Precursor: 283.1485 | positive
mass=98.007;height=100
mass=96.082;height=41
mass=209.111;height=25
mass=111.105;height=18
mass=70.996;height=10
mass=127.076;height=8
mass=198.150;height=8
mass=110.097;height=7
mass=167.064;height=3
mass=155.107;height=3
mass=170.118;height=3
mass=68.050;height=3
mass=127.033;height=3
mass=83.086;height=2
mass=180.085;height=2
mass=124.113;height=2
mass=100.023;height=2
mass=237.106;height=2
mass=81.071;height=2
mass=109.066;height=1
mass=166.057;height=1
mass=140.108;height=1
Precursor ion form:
[M+H]+
Molecular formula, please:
C14H22N2O2S
Which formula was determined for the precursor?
C14H23N2O2S+
Which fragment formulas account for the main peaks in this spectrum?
209.111 C11H17N2S+, 198.150 C11H20NO2+, 167.064 C8H11N2S+, 127.076 C7H11O2+, 111.105 C7H13N+, 110.097 C7H12N+, 98.007 C4H4NS+, 96.082 C6H10N+
Structure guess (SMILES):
CCOC(=O)C1(C(C)C)CCN(Cc2cscn2)C1
Which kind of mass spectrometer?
Bruker timsTOF Pro 2
CE:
40 eV
